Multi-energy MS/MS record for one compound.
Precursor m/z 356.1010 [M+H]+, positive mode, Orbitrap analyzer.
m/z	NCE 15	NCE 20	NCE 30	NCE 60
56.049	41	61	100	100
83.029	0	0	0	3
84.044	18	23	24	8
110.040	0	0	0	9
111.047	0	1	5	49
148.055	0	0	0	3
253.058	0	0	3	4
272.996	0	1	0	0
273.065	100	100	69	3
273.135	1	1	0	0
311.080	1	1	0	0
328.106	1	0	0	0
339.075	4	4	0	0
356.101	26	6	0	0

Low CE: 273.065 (C12H9F4N2O+) most intense. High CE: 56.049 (C3H6N+) most intense.
Determine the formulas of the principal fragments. 273.065 C12H9F4N2O+, 111.047 C6H6FN+, 84.044 C4H6NO+, 56.049 C3H6N+
Chemical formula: C16H13F4N3O2
Canonical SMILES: NC1(C(=O)Nc2ccc(Oc3ccc(C(F)(F)F)cn3)c(F)c2)CC1
